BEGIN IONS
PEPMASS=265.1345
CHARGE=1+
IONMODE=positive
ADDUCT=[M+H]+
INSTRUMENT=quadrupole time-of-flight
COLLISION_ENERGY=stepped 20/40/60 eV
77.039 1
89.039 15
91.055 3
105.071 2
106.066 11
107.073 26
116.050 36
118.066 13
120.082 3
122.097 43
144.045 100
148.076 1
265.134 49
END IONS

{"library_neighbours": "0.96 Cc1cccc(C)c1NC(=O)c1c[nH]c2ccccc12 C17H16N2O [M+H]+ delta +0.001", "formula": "C17H16N2O", "smiles": "Cc1ccc(NC(=O)c2c[nH]c3ccccc23)c(C)c1"}
